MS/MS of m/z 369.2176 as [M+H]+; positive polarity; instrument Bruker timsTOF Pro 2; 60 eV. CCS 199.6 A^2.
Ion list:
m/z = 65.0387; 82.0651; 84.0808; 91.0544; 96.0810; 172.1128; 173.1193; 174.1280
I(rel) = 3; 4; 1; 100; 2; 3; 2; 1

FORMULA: C22H28N2O3
GROUPS: amide, tertiary amine, benzene ring, piperidine
NAME: N-(1-benzylpiperidin-3-yl)-2-(4-ethoxyphenoxy)acetamide
SMILES: c1ccccc1CN1CCCC(NC(=O)COc2ccc(OCC)cc2)C1
